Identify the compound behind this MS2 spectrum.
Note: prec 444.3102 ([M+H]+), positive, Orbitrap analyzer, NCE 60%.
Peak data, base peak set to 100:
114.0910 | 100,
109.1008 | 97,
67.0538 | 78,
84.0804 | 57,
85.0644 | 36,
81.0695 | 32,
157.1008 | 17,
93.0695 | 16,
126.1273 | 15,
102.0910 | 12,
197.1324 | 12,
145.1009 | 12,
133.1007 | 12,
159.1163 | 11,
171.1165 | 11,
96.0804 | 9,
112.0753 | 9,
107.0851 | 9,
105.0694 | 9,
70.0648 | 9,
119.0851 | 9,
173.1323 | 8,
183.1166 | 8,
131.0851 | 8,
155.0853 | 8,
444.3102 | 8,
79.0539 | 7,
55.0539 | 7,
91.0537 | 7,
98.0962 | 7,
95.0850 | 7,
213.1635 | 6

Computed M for [M+H]+: 444.3102 - 1.0073 = 443.3029
Formula: C27H41NO4, -1.4 ppm, RDBE 8 (one of 19 candidates at 5 ppm).
Assigned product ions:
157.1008 C12H13+, loss of C15H29NO4
126.1273 C8H16N+, loss of C19H26O4
114.0910 C6H12NO+, loss of C21H30O3
109.1008 C8H13+, loss of C19H29NO4
93.0695 C7H9+, loss of C20H33NO4
85.0644 C5H9O+, loss of C22H33NO3
84.0804 C5H10N+, loss of C22H32O4; tetrahydropyridinium (piperidine type)
81.0695 C6H9+, loss of C21H33NO4
67.0538 C5H7+, loss of C22H35NO4
Substructure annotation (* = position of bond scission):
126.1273 *C(C)C1NCC(C)CC1*
114.0910 *OC1CC(C)CNC1*
Solution: Yibeissine (C27H41NO4), SMILES CC1=C2C(O)C3C(CC(=O)C4CC(O)CCC43C)C2CCC12OC1CC(C)CNC1C2C.
Chemical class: Lipids and lipid-like molecules / Steroids and steroid derivatives
Occurs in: Fritillaria pallidiflora
